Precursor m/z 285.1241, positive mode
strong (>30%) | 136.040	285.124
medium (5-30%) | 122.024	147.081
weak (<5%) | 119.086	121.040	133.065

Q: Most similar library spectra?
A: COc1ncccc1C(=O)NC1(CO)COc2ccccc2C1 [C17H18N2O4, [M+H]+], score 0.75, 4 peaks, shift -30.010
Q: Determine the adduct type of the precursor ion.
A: [M+H]+
Q: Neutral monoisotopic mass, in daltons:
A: 284.1161
Q: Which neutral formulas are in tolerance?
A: C10H22Cl2N4O (-0.9 ppm), C8H18ClFN6O2 (+1.6 ppm), C16H16N2O3 (+2.6 ppm), C7H21N6O2PS (-5.7 ppm); 31 CHNOPSFCl formulas within 10 ppm
Q: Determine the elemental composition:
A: C16H16N2O3
Q: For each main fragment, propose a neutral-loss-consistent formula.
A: 136.040 C7H6NO2+, 133.065 C9H9O+, 122.024 C6H4NO2+
Q: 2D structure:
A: COc1ncccc1C(=O)NC1COc2ccccc2C1
Q: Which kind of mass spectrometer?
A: Bruker timsTOF Pro 2
Q: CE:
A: 20 eV
Q: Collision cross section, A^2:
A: 165.2
